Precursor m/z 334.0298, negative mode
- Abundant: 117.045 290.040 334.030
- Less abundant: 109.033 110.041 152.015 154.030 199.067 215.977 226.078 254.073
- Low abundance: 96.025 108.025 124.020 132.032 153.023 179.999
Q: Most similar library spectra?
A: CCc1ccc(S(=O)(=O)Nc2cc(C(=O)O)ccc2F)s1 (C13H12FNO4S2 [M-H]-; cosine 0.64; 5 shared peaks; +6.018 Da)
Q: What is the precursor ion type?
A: [M-H]-
Q: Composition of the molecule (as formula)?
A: C14H10FN3O4S
Q: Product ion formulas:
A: 290.040 C13H9FN3O2S-, 117.045 C7H5N2-, 110.041 C6H5FN-
Q: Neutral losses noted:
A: CO2 (carbon dioxide) to 290.040
Q: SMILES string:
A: O=C(O)c1cc(F)ccc1NS(=O)(=O)c1c[nH]c2ncccc12
Q: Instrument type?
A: Orbitrap ID-X
Q: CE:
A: stepped or merged NCE 20/30/60
